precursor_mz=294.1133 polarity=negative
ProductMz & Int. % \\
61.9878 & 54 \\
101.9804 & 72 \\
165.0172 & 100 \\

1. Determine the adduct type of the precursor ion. [M+Cl]-
2. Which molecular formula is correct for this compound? C13H17N5O
3. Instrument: Orbitrap ID-X
4. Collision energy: merged NCE 15/20/60
